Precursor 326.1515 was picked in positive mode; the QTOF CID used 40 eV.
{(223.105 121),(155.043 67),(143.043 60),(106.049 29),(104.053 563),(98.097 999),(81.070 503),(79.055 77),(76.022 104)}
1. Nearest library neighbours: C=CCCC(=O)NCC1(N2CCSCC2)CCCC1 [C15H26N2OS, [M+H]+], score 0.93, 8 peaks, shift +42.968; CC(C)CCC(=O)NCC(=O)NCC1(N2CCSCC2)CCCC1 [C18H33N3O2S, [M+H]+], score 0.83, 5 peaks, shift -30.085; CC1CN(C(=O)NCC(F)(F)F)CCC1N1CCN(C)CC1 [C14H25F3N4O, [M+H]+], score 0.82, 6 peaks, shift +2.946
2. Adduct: [M+H]+
3. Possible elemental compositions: C15H20FN3O4 (+1.4 ppm), C13H22F3N3OS (+2.0 ppm), C10H20F5N3O3 (+5.4 ppm), C14H23F3NO2P (+7.3 ppm), C15H21ClFN5 (-8.4 ppm); 36 CHNOPSFCl formulas within 10 ppm
4. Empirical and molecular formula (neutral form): C13H22F3N3OS
5. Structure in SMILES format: O=C(NCC(F)(F)F)NCC1(N2CCSCC2)CCCC1
6. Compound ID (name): 1-{[1-(thiomorpholin-4-yl)cyclopentyl]methyl}-3-(2,2,2-trifluoroethyl)urea
